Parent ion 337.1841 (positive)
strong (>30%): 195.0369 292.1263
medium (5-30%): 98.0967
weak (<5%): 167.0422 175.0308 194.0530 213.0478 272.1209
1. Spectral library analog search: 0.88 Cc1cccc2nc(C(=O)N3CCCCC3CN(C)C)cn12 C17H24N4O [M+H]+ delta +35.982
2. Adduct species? [M+H]+
3. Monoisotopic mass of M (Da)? 336.1762
4. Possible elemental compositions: C17H22F2N4O (+2.0 ppm), C11H25ClN8O2 (-6.2 ppm), C16H32O3S2 (-7.3 ppm); 31 CHNOPSFCl formulas within 10 ppm
5. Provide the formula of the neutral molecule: C17H22F2N4O
6. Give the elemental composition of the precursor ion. C17H23F2N4O+
7. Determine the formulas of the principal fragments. 292.1263 C15H16F2N3O+; 195.0369 C9H5F2N2O+; 194.0530 C9H6F2N3+; 98.0967 C6H12N+
8. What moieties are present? amide, tertiary amine, benzene ring, piperidine, imidazole
9. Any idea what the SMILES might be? CN(C)CC1CCCCN1C(=O)c1cccc2[nH]c(C(F)F)nc12
10. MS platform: Bruker timsTOF Pro 2
11. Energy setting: 40 eV
12. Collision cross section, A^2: 173.3
